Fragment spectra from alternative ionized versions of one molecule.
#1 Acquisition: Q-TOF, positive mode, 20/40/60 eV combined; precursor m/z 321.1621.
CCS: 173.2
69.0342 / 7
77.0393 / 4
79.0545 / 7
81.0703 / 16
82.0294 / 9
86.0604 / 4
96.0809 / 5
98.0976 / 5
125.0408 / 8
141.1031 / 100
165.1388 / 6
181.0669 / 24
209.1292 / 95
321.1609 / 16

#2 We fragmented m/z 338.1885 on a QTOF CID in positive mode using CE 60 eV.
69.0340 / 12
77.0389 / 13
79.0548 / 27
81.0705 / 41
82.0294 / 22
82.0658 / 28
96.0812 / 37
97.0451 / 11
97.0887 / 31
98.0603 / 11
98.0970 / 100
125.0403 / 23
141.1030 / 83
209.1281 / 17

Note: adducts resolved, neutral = 337.1814 from 321.1621 as [M+H-NH3]+, 337.1812 from 338.1885 as [M+H]+.
Candidate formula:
C17H24FN3O3
What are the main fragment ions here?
from the [M+H-NH3]+ precursor, 181.0669 C10H10FO2+, 141.1031 C7H13N2O+, 125.0408 C7H6FO+, 81.0703 C6H9+, 69.0342 C4H5O+
SMILES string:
c1(F)ccccc1OCCCC(=O)N1CCCCC1CNC(N)=O
Identify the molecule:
({1-[4-(2-fluorophenoxy)butanoyl]piperidin-2-yl}methyl)urea
